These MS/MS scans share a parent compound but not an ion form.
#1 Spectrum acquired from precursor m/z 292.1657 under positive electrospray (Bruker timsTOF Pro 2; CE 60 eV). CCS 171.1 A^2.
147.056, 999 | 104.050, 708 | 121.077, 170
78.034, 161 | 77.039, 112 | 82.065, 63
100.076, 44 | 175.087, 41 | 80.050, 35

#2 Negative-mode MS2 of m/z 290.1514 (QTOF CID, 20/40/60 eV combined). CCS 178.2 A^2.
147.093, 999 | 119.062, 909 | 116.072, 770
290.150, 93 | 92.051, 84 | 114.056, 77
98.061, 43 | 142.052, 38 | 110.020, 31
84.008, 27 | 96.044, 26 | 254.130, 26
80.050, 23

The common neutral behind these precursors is 291.1584 from 292.1657 as [M+H]+; 291.1587 from 290.1514 as [M-H]-.
{"formula": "C15H21N3O3", "fragments": "from the [M+H]+ precursor, 147.056 C8H7N2O+, 121.077 C7H9N2+, 104.050 C7H6N+, 82.065 C5H8N+, 78.034 C5H4N+", "smiles": "O=C(Nc1ccc(C2CCC2)cn1)N1CC(O)CC1CO"}
